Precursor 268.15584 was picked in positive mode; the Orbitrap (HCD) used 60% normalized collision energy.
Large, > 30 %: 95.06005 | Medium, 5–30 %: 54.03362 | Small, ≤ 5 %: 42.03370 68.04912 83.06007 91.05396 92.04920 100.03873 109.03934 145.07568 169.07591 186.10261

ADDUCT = [M+H]+
FORMULA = C15H17N5
SMILES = Cc1ccnn1-c1ccccc1NCc1nccn1C
